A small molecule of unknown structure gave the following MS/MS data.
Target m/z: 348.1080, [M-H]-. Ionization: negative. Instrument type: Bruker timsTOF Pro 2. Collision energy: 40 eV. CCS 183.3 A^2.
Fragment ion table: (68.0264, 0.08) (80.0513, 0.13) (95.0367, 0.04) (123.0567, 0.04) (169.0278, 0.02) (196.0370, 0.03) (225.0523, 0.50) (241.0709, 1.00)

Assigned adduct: [M-H]-. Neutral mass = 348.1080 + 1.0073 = 349.1153 Da.
Elemental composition C16H14F3N5O (+0.7 ppm, RDBE 11), picked from 81 formulas within 10 ppm.
My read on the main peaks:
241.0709 C10H8F3N4-, loss of C6H5NO
123.0567 C6H7N2O-, loss of C10H6F3N3
95.0367 C3H3N4-, loss of C13H10F3NO
68.0264 C2H2N3-, loss of C14H11F3N2O
Which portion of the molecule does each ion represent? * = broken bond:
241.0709 *NC(c1cccc(C(F)(F)F)c1)c1nnc[nH]1
123.0567 *NC(=O)c1cc[nH]c1C
95.0367 *NC(*)c1nnc[nH]1
68.0264 *c1nnc[nH]1
The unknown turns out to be 2-methyl-N-[(4H-1,2,4-triazol-3-yl)[3-(trifluoromethyl)phenyl]methyl]-1H-pyrrole-3-carboxamide; its formula is C16H14F3N5O and its SMILES is Cc1[nH]ccc1C(=O)NC(c1cccc(C(F)(F)F)c1)c1nnc[nH]1.
